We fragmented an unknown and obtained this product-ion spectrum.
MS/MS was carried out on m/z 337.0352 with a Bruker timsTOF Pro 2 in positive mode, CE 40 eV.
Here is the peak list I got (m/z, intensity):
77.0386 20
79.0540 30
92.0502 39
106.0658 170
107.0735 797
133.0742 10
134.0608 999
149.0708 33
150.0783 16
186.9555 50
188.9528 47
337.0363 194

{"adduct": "[M+H]+", "formula": "C15H14BrFN2O", "smiles": "Cc1ccc(CC(=O)NCc2cc(F)ccc2Br)cn1"}
